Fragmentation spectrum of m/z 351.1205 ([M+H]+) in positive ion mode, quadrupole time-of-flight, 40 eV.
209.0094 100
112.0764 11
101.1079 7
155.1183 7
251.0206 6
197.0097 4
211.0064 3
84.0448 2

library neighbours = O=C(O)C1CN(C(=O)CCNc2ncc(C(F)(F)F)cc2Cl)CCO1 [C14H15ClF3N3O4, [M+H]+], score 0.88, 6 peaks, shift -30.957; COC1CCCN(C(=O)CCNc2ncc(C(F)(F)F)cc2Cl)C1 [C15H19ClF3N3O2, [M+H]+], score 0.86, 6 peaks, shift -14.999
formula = C14H18ClF3N4O
name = 3-{[3-chloro-5-(trifluoromethyl)pyridin-2-yl]amino}-1-(1,4-diazepan-1-yl)propan-1-one
smiles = O=C(CCNc1ncc(C(F)(F)F)cc1Cl)N1CCCNCC1
